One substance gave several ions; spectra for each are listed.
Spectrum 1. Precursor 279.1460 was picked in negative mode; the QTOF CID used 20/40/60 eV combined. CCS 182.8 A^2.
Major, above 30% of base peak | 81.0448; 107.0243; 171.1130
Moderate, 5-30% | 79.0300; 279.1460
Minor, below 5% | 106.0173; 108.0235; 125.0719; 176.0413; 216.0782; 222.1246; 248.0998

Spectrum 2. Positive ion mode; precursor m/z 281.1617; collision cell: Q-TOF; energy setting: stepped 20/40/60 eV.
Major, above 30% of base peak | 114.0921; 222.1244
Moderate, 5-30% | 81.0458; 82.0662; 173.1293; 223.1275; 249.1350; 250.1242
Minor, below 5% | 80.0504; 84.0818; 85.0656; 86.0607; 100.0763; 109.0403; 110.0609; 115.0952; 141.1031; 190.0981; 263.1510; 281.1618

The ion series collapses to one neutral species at 280.1533 from 279.1460 as [M-H]-, 280.1544 from 281.1617 as [M+H]+.
1. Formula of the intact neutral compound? C13H20N4O3
2. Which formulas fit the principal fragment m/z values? from the [M+H]+ precursor, 249.1350 C12H17N4O2+, 222.1244 C11H16N3O2+, 114.0921 C6H12NO+, 82.0662 C5H8N+, 81.0458 C4H5N2+
3. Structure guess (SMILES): CNC(=O)C1(COC)CCCN1C(=O)Cc1ccn[nH]1
